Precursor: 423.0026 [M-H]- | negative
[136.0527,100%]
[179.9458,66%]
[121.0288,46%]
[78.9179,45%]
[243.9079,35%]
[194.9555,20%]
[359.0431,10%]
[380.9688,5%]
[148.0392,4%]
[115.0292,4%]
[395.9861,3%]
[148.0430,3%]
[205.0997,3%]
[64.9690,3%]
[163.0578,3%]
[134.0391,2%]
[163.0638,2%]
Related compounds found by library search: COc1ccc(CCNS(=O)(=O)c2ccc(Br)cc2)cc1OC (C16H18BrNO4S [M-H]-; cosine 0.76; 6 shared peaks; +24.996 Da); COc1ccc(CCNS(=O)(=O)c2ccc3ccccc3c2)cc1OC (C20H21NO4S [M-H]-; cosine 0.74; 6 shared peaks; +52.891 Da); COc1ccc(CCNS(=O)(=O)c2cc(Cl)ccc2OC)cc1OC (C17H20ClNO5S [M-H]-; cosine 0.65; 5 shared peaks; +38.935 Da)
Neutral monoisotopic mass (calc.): 424.0092
What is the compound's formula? C17H17BrN2O4S
If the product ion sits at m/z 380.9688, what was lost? C2H4N
Structural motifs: methoxy; nitrile; sulfonamide; benzene ring; aryl bromide
Give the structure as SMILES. COc1ccc(CCNS(=O)(=O)c2cccc(Br)c2C#N)cc1OC
Which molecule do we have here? 3-bromo-2-cyano-N-[2-(3,4-dimethoxyphenyl)ethyl]benzene-1-sulfonamide
Instrument: Bruker timsTOF Pro 2
Which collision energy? 40 eV
CCS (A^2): 198.6
